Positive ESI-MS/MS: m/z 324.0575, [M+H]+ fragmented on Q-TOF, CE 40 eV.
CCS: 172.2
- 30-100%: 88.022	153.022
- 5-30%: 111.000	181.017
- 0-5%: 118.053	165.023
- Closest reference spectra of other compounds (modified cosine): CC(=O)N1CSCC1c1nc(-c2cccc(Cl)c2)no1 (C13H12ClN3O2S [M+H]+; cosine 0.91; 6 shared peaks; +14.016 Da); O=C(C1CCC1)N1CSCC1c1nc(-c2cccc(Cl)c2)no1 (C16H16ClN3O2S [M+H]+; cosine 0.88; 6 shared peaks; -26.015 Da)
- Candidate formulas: C14H14ClN3O2S (+2.2 ppm), C12H13N5O2S2 (-2.6 ppm), C9H11F6N3OS (-7.7 ppm), C6H13Cl2F2N7O2 (+8.2 ppm); 87 CHNOPSFCl formulas within 10 ppm
- Molecular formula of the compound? C14H14ClN3O2S
- Annotated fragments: 181.017 C8H6ClN2O+; 153.022 C7H6ClN2+; 111.000 C6H4Cl+; 88.022 C3H6NS+
- What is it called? 1-{4-[3-(3-chlorophenyl)-1,2,4-oxadiazol-5-yl]-1,3-thiazolidin-3-yl}propan-1-one
- Suggested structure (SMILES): CCC(=O)N1CSCC1c1nc(-c2cccc(Cl)c2)no1
